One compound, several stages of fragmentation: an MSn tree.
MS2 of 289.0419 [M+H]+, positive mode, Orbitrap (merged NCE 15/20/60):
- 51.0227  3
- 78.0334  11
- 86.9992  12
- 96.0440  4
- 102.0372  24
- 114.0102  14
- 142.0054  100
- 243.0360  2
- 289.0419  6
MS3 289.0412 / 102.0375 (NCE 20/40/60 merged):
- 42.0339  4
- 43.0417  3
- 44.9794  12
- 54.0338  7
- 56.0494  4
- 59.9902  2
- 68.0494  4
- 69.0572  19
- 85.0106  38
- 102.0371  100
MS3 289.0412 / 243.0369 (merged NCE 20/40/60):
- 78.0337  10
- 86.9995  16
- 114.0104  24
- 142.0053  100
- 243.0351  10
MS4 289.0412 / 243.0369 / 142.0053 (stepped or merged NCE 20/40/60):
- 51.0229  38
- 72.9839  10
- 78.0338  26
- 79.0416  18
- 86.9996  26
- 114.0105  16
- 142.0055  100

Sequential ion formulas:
C11H14ClN2O3S+, minus C7H6ClNO3 gives C4H8NS+
C11H14ClN2O3S+, minus CH2O2 gives C10H12ClN2OS+, minus C4H7NS gives C6H5ClNO+
Give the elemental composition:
C11H13ClN2O3S
Annotation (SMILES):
Cn1cc(Cl)cc1C(=O)NC1(C(=O)O)CCSC1
